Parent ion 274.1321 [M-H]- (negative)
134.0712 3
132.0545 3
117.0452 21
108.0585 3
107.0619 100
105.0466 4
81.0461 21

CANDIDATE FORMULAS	C13H17N5O2 (+4.2 ppm), C8H18ClN9 (+7.3 ppm), C10H21N5O2S (-8.1 ppm); 14 CHNOPSFCl formulas within 10 ppm
FORMULA	C13H17N5O2
PRECURSOR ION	C13H16N5O2-
FRAGMENTS	117.0452 C7H5N2-; 108.0585 C5H6N3-; 107.0619 C6H7N2-; 105.0466 C6H5N2-; 81.0461 C4H5N2-
SMILES	c1cnc(C2CC(OC)CN2C(=O)c2c[nH]c(C)n2)[nH]1
INSTRUMENT	Bruker timsTOF Pro 2
COLLISION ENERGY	60 eV
CCS	163.5
